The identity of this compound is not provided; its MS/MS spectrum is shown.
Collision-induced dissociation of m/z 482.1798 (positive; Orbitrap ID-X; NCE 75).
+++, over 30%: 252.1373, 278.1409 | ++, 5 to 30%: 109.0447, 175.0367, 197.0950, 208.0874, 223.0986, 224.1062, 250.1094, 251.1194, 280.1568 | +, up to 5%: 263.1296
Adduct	[M+H]+
Formula	C25H22F3N5O2
Name	RIPK1-IN-7
Smiles	CCn1cc(-c2ccc3c(c2)CCN3C(=O)Cc2cccc(OC(F)(F)F)c2)c2c(N)ncnc21
